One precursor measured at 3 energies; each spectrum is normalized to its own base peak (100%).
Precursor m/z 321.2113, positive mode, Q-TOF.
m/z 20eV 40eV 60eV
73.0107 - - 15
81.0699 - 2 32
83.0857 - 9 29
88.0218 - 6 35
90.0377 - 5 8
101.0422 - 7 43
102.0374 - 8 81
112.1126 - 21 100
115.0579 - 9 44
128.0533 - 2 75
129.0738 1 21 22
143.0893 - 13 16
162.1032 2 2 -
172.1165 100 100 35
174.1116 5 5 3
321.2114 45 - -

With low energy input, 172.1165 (C9H18NS+) is the prominent product ion; with high energy input, 112.1126 (C7H14N+) is.
Question: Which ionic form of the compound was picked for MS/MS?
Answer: [M+H]+
Question: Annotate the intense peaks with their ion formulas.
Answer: 172.1165 C9H18NS+, 143.0893 C8H15S+, 129.0738 C7H13S+, 128.0533 C6H10NS+, 115.0579 C6H11S+, 112.1126 C7H14N+, 102.0374 C4H8NS+, 101.0422 C5H9S+
Question: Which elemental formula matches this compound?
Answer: C17H28N4S
Question: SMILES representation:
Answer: CCC1(CC)CN(Cc2nnc(C3CC3)n2C2CC2)CCS1
